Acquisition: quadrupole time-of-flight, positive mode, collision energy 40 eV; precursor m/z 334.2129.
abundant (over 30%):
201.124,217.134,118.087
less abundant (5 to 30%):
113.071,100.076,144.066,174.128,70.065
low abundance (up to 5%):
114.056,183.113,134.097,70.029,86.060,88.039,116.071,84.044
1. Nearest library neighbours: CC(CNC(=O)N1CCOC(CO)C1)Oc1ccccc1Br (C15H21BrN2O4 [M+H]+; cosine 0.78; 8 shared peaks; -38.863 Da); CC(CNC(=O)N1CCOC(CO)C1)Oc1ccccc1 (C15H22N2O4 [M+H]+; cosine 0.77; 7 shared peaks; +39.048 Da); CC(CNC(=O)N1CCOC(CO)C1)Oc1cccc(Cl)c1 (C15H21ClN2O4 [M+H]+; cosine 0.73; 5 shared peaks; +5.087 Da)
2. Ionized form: [M+H]+
3. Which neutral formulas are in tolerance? C11H27N9OS (-0.9 ppm), C18H27N3O3 (+1.1 ppm), C16H24FN7 (-6.3 ppm); 17 CHNOPSFCl formulas within 10 ppm
4. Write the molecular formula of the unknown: C18H27N3O3
5. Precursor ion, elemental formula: C18H28N3O3+
6. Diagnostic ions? 100.076 = methylene-morpholinium
7. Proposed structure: CC(CNC(=O)N1CCOCC1CO)N1CCc2ccccc2C1
